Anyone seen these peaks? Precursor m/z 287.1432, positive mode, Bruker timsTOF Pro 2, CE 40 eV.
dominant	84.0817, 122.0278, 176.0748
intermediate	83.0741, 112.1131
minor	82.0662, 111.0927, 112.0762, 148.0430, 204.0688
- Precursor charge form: [M+H]+
- Formulas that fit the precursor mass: C10H23FN2O4S (-1.2 ppm), C13H22N2O3S (+2.8 ppm), C8H20F2N6OS (-9.8 ppm); 27 CHNOPSFCl formulas within 10 ppm
- What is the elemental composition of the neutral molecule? C13H22N2O3S
- Interpreted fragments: 176.0748 C7H14NO2S+; 148.0430 C5H10NO2S+; 122.0278 C3H8NO2S+; 112.1131 C7H14N+; 84.0817 C5H10N+; 83.0741 C5H9N+; 82.0662 C5H8N+
- Are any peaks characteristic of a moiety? 84.0817 = tetrahydropyridinium (piperidine type)
- Structure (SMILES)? C#CC(C)(C)NC(=O)C1CCCN(S(=O)(=O)CC)C1
